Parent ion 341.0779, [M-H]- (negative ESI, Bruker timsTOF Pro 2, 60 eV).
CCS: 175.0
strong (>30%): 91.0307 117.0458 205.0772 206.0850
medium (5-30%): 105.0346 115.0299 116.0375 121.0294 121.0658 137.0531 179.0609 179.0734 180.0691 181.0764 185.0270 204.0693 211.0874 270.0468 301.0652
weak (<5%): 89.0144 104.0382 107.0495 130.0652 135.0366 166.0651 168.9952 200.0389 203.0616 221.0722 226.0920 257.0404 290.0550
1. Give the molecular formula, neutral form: C15H16F2N2O3S
2. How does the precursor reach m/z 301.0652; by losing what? F2H2
3. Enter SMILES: COCc1ccc(S(=O)(=O)Nc2cccc(C(C)(F)F)n2)cc1
